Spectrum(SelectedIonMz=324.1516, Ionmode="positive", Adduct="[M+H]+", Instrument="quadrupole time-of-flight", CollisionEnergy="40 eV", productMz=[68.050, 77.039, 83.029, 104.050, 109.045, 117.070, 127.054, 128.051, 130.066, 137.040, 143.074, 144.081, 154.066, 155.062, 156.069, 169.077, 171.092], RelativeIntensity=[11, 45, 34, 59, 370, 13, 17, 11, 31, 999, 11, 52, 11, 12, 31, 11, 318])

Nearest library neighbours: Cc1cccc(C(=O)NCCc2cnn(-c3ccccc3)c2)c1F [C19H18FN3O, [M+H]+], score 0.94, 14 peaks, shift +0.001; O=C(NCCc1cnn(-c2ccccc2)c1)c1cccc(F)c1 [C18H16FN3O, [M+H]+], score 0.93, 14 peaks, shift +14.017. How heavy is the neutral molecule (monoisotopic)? 323.1434. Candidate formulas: C8H21ClF3N7O (-1.5 ppm), C19H18FN3O (+2.9 ppm), C16H22FN3OS (-7.5 ppm), C18H26ClNS (-9.7 ppm); 36 CHNOPSFCl formulas within 10 ppm. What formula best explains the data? C19H18FN3O. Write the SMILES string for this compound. Cc1ccc(C(=O)NCCc2cnn(-c3ccccc3)c2)cc1F.
